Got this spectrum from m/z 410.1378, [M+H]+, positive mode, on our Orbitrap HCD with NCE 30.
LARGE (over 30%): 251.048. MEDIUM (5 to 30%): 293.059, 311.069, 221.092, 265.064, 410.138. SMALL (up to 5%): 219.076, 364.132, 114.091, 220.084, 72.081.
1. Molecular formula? C18H23N3O6S
2. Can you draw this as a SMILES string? COc1cc2[nH]c(CSCC(=O)NC(C(=O)O)C(C)C)nc(=O)c2cc1OC
3. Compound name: rac-(2S)-2-[[2-[(6,7-dimethoxy-4-oxo-3H-quinazolin-2-yl)methylsulfanyl]acetyl]amino]-3-methyl-butanoic acid
